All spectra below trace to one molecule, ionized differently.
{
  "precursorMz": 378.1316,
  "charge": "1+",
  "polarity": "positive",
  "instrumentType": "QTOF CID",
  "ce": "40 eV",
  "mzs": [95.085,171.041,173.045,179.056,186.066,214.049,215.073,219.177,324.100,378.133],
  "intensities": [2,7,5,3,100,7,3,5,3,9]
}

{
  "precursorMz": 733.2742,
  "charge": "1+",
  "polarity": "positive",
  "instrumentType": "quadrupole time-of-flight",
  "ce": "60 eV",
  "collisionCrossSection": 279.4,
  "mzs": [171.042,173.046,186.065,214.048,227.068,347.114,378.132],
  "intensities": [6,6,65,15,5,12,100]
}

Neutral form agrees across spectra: 355.1424 from 378.1316 as [M+Na]+, 355.1425 from 733.2742 as [2M+Na]+.
FORMULA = C20H21NO5
FRAGMENTS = from the [M+Na]+ precursor, 215.073 C16H9N+; 186.066 C10H11NaO2+; 171.041 C9H8NaO2+
SMILES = CC=Cc1ccc(OCC(=O)Nc2ccc3c(c2)OCCO3)c(OC)c1
NAME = N-(2,3-dihydro-1,4-benzodioxin-6-yl)-2-[2-methoxy-4-(prop-1-en-1-yl)phenoxy]acetamide
